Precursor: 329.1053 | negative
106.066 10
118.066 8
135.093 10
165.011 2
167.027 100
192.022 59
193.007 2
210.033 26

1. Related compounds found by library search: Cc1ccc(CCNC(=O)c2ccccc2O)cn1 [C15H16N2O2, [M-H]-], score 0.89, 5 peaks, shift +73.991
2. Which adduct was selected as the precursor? [M-H]-
3. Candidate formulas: C8H17ClF2N8O2 (-1.6 ppm), C11H16ClFN8O (+1.9 ppm), C18H19ClN2O2 (-2.8 ppm); 64 CHNOPSFCl formulas within 10 ppm
4. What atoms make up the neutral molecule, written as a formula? C18H19ClN2O2
5. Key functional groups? amide; benzene ring; pyrrolidine; aryl chloride
6. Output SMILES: c1(Cl)ccc2c(c1)CC(C(=O)N1CCCC1c1ccc[nH]1)CO2
7. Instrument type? Bruker timsTOF Pro 2
8. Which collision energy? 40 eV
9. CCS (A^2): 173.8
